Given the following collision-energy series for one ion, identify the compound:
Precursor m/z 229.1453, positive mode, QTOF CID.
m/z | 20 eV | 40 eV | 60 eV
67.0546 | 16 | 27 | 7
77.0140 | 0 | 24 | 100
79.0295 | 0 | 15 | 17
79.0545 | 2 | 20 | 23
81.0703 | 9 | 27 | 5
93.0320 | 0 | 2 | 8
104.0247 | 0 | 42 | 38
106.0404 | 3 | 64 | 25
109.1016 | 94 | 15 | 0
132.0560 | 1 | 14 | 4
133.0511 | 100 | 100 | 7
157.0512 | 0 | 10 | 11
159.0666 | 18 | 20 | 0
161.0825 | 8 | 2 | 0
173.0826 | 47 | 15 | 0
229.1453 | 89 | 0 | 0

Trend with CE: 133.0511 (C6H5N4+) dominant early, 77.0140 (C4HN2+) dominant late.
Q: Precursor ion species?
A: [M+H-H2O]+
Q: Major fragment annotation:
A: 173.0826 C9H9N4+, 159.0666 C8H7N4+, 157.0512 C8H5N4+, 133.0511 C6H5N4+, 109.1016 C8H13+, 106.0404 C5H4N3+, 104.0247 C5H2N3+, 81.0703 C6H9+
Q: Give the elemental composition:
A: C13H18N4O
Q: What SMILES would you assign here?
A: CC(C)C(O)C1(CNc2cnc(C#N)cn2)CC1
